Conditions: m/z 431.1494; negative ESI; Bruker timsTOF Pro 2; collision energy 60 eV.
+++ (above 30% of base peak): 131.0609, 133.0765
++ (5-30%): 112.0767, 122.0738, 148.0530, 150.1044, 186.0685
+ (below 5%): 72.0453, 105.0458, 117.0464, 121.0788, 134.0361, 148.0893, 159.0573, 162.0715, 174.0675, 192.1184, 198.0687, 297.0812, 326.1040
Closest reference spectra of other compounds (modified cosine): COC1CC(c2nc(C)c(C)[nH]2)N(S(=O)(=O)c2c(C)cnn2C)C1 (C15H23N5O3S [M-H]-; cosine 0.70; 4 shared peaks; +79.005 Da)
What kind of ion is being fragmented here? [M+HCOO]-
Neutral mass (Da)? 386.1510
Possible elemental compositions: C20H23ClN4O2 (+0.6 ppm), C19H24F2O6 (-7.5 ppm), C16H27N4O3PS (-7.6 ppm); 113 CHNOPSFCl formulas within 10 ppm
Give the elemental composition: C20H23ClN4O2
Fragmentation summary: 174.0675 C9H8N3O-; 150.1044 C8H12N3-; 133.0765 C8H9N2-; 131.0609 C8H7N2-; 117.0464 C7H5N2-; 112.0767 C6H10NO-; 105.0458 C6H5N2-; 72.0453 C3H6NO-
Any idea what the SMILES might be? CC(=O)NCC1CCn2ncc(C(=O)NC3CC3c3ccc(Cl)cc3)c2C1
